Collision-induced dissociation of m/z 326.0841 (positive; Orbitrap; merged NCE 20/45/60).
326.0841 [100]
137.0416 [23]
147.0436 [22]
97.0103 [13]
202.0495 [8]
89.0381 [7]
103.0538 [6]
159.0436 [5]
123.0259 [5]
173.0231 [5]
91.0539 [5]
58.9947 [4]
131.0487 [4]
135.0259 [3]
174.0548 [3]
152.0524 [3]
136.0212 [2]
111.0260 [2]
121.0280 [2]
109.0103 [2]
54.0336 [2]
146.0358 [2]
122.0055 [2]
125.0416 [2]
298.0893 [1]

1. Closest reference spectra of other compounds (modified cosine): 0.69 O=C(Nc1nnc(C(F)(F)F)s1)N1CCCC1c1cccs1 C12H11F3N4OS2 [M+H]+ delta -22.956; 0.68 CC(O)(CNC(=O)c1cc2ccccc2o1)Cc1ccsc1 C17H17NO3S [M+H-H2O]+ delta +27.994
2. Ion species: [M+H]+
3. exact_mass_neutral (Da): 325.0773
4. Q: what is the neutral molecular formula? C18H15NO3S
5. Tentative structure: c1cccc2oc(C(=O)N3CCC(c4cccs4)C3)cc(=O)c12
